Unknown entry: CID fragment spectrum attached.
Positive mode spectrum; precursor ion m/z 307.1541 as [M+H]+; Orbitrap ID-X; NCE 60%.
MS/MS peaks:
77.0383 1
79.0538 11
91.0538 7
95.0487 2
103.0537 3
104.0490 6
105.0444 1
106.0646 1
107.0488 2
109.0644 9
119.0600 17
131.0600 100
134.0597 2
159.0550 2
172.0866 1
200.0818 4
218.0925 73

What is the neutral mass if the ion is [M+H]+? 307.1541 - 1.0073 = 306.1468 Da.
With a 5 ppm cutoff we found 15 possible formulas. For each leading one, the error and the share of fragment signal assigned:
C17H22O5 +0.3 ppm, 46%
C11H15FN10 +1.0 ppm, 61%
C15H24F2O2S +1.0 ppm, 43%
C18H18N4O -4.0 ppm, 70%
Annotation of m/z 200.0818 as C11H10N3O+ requires C18H18N4O; C11H15FN10 cannot supply it.
Formula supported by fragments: C18H18N4O, -4.0 ppm, RDBE 12.
Top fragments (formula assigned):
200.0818 C11H10N3O+, loss of C7H9N
104.0490 C7H6N+, loss of C11H13N3O
91.0538 C7H7+, loss of C11H12N4O
79.0538 C6H7+, loss of C12H12N4O
Interpreted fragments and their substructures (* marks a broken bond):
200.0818 *C(=O)c1nc(C)n(-c2ccc(C)cc2)n1
104.0490 *N(C)c1ccccc1
91.0538 *c1ccc(C)cc1
79.0538 *c1ccccc1
Answer: C18H18N4O, Cc1ccc(-n2nc(C(=O)N(C)c3ccccc3)nc2C)cc1
